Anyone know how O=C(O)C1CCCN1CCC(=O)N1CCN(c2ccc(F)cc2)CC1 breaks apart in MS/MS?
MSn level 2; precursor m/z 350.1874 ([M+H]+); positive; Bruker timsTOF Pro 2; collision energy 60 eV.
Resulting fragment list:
100.077, 100 "C5H10NO+"; 128.071, 32 "C6H10NO2+"; 70.067, 25 "C4H8N+"; 138.072, 6 "C8H9FN+"; 82.066, 3 "C5H8N+"; 207.093, 3 "C11H12FN2O+"; 136.056, 2 "C8H7FN+"; 137.064, 2 "C8H8FN+"; 122.041, 2 "C7H5FN+"; 83.074, 2 "C5H9N+"
